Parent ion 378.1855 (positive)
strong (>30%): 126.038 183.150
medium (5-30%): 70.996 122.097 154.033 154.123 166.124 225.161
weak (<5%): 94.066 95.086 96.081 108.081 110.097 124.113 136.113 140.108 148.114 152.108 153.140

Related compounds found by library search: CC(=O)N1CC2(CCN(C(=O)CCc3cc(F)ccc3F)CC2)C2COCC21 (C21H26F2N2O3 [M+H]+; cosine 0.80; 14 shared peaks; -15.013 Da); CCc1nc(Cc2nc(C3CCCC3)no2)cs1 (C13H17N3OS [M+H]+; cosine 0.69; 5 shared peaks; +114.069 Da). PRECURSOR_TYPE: [M+H]+. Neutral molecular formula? C19H27N3O3S. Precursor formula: C19H28N3O3S+. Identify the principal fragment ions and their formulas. 225.161 C12H21N2O2+, 183.150 C10H19N2O+, 166.124 C10H16NO+, 154.123 C9H16NO+, 154.033 C7H8NOS+, 140.108 C8H14NO+, 126.038 C6H8NS+, 122.097 C8H12N+. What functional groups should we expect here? amide; piperidine; pyrrolidine; thiazole. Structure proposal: CCc1nc(CC(=O)N2CCC3(CC2)CN(C(C)=O)C2COCC23)cs1. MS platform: Bruker timsTOF Pro 2. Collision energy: 60 eV. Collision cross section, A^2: 182.7.
